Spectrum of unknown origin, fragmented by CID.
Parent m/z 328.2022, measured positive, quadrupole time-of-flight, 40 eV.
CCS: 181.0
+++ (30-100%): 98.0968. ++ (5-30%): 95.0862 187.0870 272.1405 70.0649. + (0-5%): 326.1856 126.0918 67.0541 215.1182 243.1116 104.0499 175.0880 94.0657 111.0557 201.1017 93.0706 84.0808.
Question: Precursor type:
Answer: [M+H]+
Question: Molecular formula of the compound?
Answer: C19H25N3O2
Question: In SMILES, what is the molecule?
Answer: CCN(CC(=O)N1CCCCC1c1nc2ccccc2o1)C1CC1
Question: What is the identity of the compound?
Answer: 1-[2-(1,3-benzoxazol-2-yl)piperidin-1-yl]-2-[cyclopropyl(ethyl)amino]ethan-1-one
